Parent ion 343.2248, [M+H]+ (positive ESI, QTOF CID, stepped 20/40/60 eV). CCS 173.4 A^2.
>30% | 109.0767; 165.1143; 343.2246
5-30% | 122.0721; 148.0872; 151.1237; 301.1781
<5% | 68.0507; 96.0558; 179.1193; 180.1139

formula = C18H26N6O
smiles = Cc1nn(C(C)C)c(C)c1CC(=O)N1CCN(c2cccnn2)CC1
